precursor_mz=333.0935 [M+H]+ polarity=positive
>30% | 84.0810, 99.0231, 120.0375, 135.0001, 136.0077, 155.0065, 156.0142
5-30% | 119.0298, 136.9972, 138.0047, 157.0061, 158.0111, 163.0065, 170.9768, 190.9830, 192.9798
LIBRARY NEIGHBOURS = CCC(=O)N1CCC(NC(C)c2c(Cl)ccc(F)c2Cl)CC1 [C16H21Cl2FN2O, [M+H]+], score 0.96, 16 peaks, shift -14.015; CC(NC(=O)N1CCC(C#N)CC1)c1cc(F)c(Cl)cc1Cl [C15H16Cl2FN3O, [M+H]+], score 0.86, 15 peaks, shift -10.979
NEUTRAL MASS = 332.0858
CANDIDATE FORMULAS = C10H16ClF3N4O3 (-0.2 ppm), C15H19Cl2FN2O (+1.1 ppm), C21H13FO3 (+4.1 ppm), C14H21O5PS (+4.5 ppm); 85 CHNOPSFCl formulas within 10 ppm
FORMULA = C15H19Cl2FN2O
FRAGMENTS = 135.0001 C8H4Cl+; 120.0375 C8H5F+; 84.0810 C5H10N+
SMILES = CC(=O)N1CCC(NC(C)c2c(Cl)ccc(F)c2Cl)CC1
NAME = 1-(4-{[1-(2,6-dichloro-3-fluorophenyl)ethyl]amino}piperidin-1-yl)ethan-1-one
INSTRUMENT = Bruker timsTOF Pro 2
COLLISION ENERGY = 60 eV
CCS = 167.1
